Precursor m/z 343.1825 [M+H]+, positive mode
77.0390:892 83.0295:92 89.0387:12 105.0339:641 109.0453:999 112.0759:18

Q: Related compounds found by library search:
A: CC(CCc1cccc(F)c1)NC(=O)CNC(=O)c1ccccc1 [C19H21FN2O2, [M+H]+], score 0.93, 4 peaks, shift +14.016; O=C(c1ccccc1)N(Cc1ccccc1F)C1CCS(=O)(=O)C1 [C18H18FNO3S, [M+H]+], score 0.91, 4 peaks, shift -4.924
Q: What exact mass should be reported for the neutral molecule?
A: 342.1744
Q: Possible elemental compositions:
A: C20H23FN2O2 (+2.5 ppm), C12H22N8O4 (-3.4 ppm), C14H25F3N2O4 (-4.1 ppm), C12H28ClFN6S (-4.8 ppm), C15H23F5N2O (+6.3 ppm); 45 CHNOPSFCl formulas within 10 ppm
Q: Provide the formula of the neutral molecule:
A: C20H23FN2O2
Q: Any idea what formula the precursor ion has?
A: C20H24FN2O2+
Q: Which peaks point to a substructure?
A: 109.0453 = fluorobenzyl; 105.0339 = benzoyl; 77.0390 = phenyl
Q: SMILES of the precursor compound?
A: CCN(Cc1cccc(F)c1)C(=O)CCCNC(=O)c1ccccc1
Q: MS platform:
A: Bruker timsTOF Pro 2
Q: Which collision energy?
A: 60 eV
Q: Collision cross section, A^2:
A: 185.8
